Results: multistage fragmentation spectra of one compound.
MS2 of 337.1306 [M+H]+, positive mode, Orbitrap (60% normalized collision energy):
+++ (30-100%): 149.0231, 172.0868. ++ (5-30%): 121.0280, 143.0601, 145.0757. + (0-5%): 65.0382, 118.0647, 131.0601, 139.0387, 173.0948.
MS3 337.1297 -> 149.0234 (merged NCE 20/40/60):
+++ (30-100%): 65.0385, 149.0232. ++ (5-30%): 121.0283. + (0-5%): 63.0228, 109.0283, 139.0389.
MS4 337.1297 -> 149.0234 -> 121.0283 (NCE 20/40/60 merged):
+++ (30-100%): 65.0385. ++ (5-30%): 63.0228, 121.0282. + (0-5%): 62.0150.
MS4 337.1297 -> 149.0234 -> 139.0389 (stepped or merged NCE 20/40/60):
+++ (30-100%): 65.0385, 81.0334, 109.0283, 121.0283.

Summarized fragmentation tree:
C18H17N4O3+ -(C10H12N4)-> C8H5O3+ -(CO)-> C7H5O2+
Q: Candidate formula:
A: C18H16N4O3
Q: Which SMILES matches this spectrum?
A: Cn1cc(-c2ccc(CNC(=O)c3ccc4c(c3)OCO4)cn2)cn1
